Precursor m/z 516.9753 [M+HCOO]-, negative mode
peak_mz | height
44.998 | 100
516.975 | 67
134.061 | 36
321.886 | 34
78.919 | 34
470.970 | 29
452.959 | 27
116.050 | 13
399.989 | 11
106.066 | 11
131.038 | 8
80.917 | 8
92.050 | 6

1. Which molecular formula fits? C21H18Br2N2O
2. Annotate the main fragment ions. 470.970 C21H17Br2N2O-, 452.959 C21H15Br2N2-, 321.886 C12H6Br2N-, 134.061 C8H8NO-, 78.919 Br-
3. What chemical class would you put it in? Benzenoids > Benzene and substituted derivatives > Biphenyls and derivatives
4. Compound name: P7C3
5. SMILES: OC(CNc1ccccc1)Cn1c2ccc(Br)cc2c2cc(Br)ccc21
6. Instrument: Orbitrap ID-X, MSn scans merged into one pseudo-MS2
7. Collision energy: NCE 15/20/40/60 merged
